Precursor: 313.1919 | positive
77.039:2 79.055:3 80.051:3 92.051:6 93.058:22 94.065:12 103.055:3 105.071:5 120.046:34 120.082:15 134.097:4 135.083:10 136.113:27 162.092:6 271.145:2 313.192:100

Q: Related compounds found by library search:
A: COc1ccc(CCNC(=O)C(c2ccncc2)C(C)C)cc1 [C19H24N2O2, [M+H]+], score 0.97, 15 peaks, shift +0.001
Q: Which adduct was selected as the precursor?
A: [M+H-H2O]+
Q: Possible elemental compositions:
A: C19H26N2O3 (+2.6 ppm), C19H29ClF2 (+7.9 ppm), C17H25F3N2O (+10.0 ppm); 26 CHNOPSFCl formulas within 10 ppm
Q: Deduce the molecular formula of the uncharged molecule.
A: C19H26N2O3
Q: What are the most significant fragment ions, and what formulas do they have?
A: 162.092 C10H12NO+, 136.113 C9H14N+, 120.082 C8H10N+, 120.046 C7H6NO+, 105.071 C8H9+, 94.065 C6H8N+, 93.058 C6H7N+, 92.051 C6H6N+
Q: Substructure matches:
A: amide; alcohol; benzene ring; pyrrolidine
Q: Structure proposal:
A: CC(=O)N1CC(O)CC1C(=O)NC1(c2cccc(C)c2)CCCC1
Q: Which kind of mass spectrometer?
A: Bruker timsTOF Pro 2
Q: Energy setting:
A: 20/40/60 eV combined
Q: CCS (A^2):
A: 170.2
